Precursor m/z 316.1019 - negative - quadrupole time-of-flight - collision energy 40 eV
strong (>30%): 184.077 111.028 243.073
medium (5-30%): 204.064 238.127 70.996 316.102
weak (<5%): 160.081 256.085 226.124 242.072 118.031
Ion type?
[M-H]-
Exact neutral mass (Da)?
317.1086
Determine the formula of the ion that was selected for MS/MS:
C17H18NO3S-
Molecular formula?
C17H19NO3S
Double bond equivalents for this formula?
9
Detected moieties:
carboxylic acid; amide; benzene ring; thiophene
Elucidated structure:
Cc1scc(C(=O)Nc2ccc(CC(C)C(=O)O)cc2)c1C
